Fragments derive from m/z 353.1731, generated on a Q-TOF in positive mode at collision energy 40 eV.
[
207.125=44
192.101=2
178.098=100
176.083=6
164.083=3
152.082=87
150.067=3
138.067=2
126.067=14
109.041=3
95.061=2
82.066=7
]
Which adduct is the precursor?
[M+H]+
Exact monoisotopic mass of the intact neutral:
352.1648
Formulas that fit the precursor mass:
C14H28N2O6S (-2.8 ppm), C18H20N6O2 (+3.0 ppm), C10H21F5N6O2 (+3.4 ppm); 57 CHNOPSFCl formulas within 10 ppm
What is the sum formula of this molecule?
C18H20N6O2
Which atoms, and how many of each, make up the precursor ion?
C18H21N6O2+
Total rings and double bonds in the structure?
12
Which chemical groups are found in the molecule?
methoxy, tertiary amine, benzene ring, piperazine, pyrimidine
Structural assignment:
COc1ccnc(N2CCN(Cc3nc4ccccc4c(=O)[nH]3)CC2)n1
Name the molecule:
2-{[4-(4-methoxypyrimidin-2-yl)piperazin-1-yl]methyl}-3,4-dihydroquinazolin-4-one
